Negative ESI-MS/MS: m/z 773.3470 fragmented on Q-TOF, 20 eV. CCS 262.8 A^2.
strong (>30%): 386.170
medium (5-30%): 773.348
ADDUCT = [2M-H]-
FORMULA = C18H24F3N3O3
